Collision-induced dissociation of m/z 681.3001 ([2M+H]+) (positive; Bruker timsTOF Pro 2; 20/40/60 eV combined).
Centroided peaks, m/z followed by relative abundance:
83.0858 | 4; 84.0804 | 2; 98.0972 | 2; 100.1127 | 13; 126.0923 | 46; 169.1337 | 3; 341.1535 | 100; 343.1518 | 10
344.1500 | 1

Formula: C16H24N2O4S
Smiles: CC1CCCN(C(=O)NCCOc2ccc(S(C)(=O)=O)cc2)C1
Name: N-[2-(4-methanesulfonylphenoxy)ethyl]-3-methylpiperidine-1-carboxamide
